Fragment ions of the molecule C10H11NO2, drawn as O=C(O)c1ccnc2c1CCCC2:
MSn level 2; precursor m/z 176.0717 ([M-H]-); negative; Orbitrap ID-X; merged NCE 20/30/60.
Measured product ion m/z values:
strong (>30%): 132.0813 176.0713 128.0501 146.0606
medium (5-30%): 130.0657 108.0450 144.0451
weak (<5%): 120.0450
